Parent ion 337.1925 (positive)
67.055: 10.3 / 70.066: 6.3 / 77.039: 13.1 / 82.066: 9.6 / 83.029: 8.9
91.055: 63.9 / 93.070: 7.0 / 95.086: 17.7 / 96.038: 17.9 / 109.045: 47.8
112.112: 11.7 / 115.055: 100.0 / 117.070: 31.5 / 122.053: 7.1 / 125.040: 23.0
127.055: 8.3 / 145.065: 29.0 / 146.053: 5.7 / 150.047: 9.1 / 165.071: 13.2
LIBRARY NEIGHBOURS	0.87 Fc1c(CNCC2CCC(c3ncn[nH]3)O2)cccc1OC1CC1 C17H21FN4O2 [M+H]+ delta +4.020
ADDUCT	[M+H]+
FORMULA	C18H25FN2O3
FRAGMENTS	165.071 C10H10FO+, 145.065 C10H9O+, 125.040 C7H6FO+, 117.070 C9H9+, 115.055 C9H7+, 109.045 C7H6F+, 96.038 C6H5F+, 95.086 C7H11+
SMILES	CC1CC(CNC(=O)NCc2cccc(OC3CC3)c2F)C(C)O1
INSTRUMENT	Bruker timsTOF Pro 2
COLLISION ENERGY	60 eV
CCS	179.6
